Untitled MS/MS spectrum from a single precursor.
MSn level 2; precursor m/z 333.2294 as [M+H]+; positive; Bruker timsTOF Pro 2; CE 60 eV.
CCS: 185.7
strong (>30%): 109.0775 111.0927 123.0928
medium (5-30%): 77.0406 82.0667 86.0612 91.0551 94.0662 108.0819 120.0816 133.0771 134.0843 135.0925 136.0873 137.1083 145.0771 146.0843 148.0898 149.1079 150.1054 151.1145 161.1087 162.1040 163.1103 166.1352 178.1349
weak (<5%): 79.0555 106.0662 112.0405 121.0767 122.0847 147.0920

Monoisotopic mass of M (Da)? 332.2212
Precursor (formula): C18H29N4O2+
Propose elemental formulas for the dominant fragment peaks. 137.1083 C8H13N2+; 123.0928 C7H11N2+; 111.0927 C6H11N2+; 109.0775 C6H9N2+; 86.0612 C4H8NO+
Calculated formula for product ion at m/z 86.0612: C4H8NO+
Which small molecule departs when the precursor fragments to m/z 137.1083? C10H16N2O2
What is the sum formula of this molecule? C18H28N4O2
Compute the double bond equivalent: 7
Key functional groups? urea; pyrazole
Compound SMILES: Cc1nn(C)c(C)c1C1OCCC1NC(=O)NCC1(C2CC2)CC1
Library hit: 3-({[1,1'-bi(cyclopropane)]-1-yl}methyl)-1-[(2R,3S)-2-(1,3,5-trimethyl-1H-pyrazol-4-yl)oxolan-3-yl]urea
